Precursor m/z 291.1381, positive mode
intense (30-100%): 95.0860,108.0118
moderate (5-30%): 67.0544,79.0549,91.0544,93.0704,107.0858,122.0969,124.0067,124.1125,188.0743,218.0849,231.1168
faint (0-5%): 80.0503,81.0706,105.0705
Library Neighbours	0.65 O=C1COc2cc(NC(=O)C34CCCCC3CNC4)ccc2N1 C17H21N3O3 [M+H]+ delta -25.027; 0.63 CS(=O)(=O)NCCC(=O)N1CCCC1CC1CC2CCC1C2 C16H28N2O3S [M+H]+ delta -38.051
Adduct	[M+H]+
Neutral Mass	290.1300
Formula	C12H22N2O4S
Precursor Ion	C12H23N2O4S+
Fragments	231.1168 C10H19N2O2S+, 218.0849 C9H16NO3S+, 188.0743 C8H14NO2S+, 124.1125 C8H14N+, 122.0969 C8H12N+, 108.0118 C2H6NO2S+, 95.0860 C7H11+, 79.0549 C6H7+
Smiles	O=S(=O)(N(C)C)N1CC2CCCCC2(C(=O)OC)C1
Instrument	Bruker timsTOF Pro 2
Collision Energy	40 eV
Ccs	159.7
